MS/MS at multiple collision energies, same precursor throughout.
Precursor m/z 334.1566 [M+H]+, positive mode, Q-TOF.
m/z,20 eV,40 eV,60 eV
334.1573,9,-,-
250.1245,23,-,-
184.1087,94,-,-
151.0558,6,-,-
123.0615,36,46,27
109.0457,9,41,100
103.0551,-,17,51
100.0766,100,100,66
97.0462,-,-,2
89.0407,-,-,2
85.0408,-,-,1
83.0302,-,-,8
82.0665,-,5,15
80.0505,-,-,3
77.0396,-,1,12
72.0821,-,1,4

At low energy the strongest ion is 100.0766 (C5H10NO+), but at high energy 109.0457 (C7H6F+) outgrows it.
Main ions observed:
250.1245 C14H17FNO2+, 123.0615 C8H8F+, 109.0457 C7H6F+, 100.0766 C5H10NO+, 82.0665 C5H8N+
Q: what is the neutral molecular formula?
C17H20FN3O3
Tentative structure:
Cc1noc(C2C(C)OCCN2C(=O)CCc2ccc(F)cc2)n1
Name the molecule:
3-(4-fluorophenyl)-1-[(2R,3S)-2-methyl-3-(3-methyl-1,2,4-oxadiazol-5-yl)morpholin-4-yl]propan-1-one
